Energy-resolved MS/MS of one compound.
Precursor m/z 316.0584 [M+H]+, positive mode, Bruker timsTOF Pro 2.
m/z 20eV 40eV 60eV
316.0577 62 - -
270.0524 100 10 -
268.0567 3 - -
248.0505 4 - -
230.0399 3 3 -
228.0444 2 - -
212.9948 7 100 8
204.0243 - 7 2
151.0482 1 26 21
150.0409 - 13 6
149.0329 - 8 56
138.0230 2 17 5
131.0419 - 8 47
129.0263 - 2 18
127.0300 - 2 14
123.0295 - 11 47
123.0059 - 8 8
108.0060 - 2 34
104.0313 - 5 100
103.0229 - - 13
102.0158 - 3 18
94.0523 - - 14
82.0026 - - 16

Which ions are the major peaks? 270.0524 C8H11F3N3O2S+; 212.9948 C5H4F3N2O2S+; 151.0482 C5H6F3N2+; 149.0329 C5H4F3N2+; 138.0230 C3H8NO3S+; 131.0419 C5H5F2N2+; 129.0263 C5H3F2N2+. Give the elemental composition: C9H12F3N3O4S. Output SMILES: CC(C(=O)O)N(C)S(=O)(=O)c1c(C(F)(F)F)cnn1C.
